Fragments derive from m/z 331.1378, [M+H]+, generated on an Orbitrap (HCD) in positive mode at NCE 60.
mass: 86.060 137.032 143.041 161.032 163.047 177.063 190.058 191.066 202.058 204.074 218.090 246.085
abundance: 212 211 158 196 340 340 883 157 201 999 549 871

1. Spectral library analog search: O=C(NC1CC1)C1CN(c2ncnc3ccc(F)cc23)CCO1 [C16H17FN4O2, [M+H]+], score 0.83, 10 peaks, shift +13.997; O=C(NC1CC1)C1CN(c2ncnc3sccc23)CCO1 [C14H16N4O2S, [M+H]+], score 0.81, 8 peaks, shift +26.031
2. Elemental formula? C14H17F3N4O2
3. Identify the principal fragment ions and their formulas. 246.085 C10H11F3N3O+, 204.074 C8H9F3N3+, 190.058 C7H7F3N3+
4. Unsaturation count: 7
5. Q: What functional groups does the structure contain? amide, morpholine, pyrimidine, trifluoromethyl
6. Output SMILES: Cc1nc(N2CCOC(C(=O)NC3CC3)C2)cc(C(F)(F)F)n1
